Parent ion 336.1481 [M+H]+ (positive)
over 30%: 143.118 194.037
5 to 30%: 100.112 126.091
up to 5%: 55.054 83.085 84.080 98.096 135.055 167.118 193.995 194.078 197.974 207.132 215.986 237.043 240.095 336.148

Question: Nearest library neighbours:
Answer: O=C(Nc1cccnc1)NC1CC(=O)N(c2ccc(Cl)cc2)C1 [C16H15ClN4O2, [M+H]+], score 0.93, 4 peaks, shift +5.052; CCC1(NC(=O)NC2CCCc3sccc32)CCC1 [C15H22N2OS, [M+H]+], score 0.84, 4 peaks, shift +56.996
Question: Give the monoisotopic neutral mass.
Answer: 335.1401
Question: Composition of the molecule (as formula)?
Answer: C17H22ClN3O2
Question: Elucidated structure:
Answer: CC1CCCN(C(=O)NC2CC(=O)N(c3ccc(Cl)cc3)C2)C1
Question: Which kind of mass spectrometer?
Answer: Orbitrap ID-X
Question: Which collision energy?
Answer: NCE 30%
